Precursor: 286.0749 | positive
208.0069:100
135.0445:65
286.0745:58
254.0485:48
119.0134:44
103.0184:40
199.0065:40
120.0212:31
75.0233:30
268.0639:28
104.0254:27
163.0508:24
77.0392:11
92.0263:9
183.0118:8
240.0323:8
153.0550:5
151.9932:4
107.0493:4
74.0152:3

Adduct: [M+H]+
Neutral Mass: 285.0671
Formula: C12H15NO5S
Diagnostic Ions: 77.0392 = phenyl
Smiles: CCNC(=O)CS(=O)(=O)c1ccc(C(=O)OC)cc1
Instrument: Bruker timsTOF Pro 2
Collision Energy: stepped 20/40/60 eV
